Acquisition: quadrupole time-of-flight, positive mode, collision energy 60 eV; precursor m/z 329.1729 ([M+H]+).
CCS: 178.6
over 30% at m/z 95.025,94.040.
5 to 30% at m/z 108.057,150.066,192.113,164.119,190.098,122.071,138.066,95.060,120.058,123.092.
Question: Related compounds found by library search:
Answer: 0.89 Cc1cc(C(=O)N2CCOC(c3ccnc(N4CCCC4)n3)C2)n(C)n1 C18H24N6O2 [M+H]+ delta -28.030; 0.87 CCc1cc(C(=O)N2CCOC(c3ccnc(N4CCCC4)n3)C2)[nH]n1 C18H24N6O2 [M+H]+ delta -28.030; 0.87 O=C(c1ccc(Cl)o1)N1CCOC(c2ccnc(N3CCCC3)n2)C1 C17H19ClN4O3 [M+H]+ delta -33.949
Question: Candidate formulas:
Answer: C16H20N6O2 (+2.6 ppm), C11H21ClN10 (+5.2 ppm), C15H30ClFO2S (+5.2 ppm), C13H24N6O2S (-7.7 ppm); 45 CHNOPSFCl formulas within 10 ppm
Question: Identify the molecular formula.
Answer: C16H20N6O2
Question: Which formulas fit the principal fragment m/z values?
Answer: 192.113 C10H14N3O+; 190.098 C10H12N3O+; 164.119 C9H14N3+; 150.066 C7H8N3O+; 122.071 C6H8N3+; 108.057 C5H6N3+; 95.025 C4H3N2O+; 94.040 C4H4N3+
Question: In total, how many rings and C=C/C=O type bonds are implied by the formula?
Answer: 10
Question: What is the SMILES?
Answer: O=C(c1cc[nH]n1)N1CCOC(c2ccnc(N3CCCC3)n2)C1
